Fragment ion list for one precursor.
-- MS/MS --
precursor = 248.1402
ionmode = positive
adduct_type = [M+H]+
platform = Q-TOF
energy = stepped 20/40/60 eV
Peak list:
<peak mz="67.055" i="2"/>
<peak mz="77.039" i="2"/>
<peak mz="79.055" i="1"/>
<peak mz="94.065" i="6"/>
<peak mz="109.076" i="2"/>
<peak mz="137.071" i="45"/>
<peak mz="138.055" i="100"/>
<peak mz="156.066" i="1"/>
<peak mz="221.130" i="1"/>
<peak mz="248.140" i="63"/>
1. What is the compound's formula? C13H17N3O2
2. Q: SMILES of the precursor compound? CC(C)c1cc(C(=O)N2CCC(C)(C#N)C2)no1
